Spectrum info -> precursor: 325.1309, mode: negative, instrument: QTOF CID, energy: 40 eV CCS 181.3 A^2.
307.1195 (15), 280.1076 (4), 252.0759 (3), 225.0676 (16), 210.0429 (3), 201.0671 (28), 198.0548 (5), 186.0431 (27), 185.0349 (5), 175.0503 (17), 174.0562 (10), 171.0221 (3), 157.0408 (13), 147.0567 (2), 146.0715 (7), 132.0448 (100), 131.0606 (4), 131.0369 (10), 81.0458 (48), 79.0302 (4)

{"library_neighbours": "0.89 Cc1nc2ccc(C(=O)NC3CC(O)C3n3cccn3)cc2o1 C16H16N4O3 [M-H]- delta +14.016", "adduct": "[M-H]-", "neutral_mass": "326.1379", "formula": "C17H18N4O3", "precursor_ion": "C17H17N4O3-", "fragments": "201.0671 C11H9N2O2-, 132.0448 C8H6NO-, 81.0458 C4H5N2-", "smiles": "Cc1cnn(C2C(O)CC2NC(=O)c2ccc3nc(C)oc3c2)c1", "name": "N-[(1S,2R,3R)-3-hydroxy-2-(4-methyl-1H-pyrazol-1-yl)cyclobutyl]-2-methyl-1,3-benzoxazole-6-carboxamide"}
